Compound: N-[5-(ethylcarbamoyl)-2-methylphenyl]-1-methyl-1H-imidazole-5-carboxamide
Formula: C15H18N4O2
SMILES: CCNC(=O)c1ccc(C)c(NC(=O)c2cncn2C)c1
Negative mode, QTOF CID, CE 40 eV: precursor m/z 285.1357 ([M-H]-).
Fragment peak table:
81.0446 26 C4H5N2-
132.0450 100 C8H6NO-
195.0764 4
196.0869 16 C12H10N3-
203.0815 13 C11H11N2O2-
